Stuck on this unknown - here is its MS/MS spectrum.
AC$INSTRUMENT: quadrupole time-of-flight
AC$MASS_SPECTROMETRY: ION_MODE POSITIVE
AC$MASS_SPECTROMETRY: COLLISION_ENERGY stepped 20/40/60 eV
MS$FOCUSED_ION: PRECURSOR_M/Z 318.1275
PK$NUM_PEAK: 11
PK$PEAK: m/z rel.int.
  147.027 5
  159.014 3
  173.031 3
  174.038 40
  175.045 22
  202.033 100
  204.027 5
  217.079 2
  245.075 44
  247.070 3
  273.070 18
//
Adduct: [M+H]+
Neutral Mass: 317.1198
Precursor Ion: C16H20N3O2S+
Fragments: 245.075 C13H13N2OS+, 202.033 C11H8NOS+, 174.038 C10H8NS+
Formula: C16H19N3O2S
Rdbe: 9
Groups: amide; benzene ring; thiazole
Smiles: CCNC(=O)C(C)NC(=O)c1ccc(-c2nc(C)cs2)cc1
